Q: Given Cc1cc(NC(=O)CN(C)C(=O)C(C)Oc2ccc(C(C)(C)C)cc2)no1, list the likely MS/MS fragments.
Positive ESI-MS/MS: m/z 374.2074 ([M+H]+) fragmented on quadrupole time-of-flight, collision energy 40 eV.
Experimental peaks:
abundant, > 30 %: 177.1278 [C12H17O+]
less abundant, 5–30 %: 99.0553 [C4H7N2O+],121.0647 [C8H9O+],125.0707 [C6H9N2O+],126.0552 [C6H8NO2+],127.0628 [C6H9NO2+],133.1015 [C10H13+],159.1169 [C12H15+],192.1019 [C11H14NO2+]
low abundance, ≤ 5 %: 71.0722 [C4H9N+],91.0542 [C7H7+],98.0600 [C5H8NO+],99.0678 [C5H9NO+],105.0703 [C8H9+],107.0851 [C8H11+],149.0597 [C9H9O2+],161.0841 [C10H11NO+],220.0974 [C12H14NO3+]
CCS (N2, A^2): 189.9
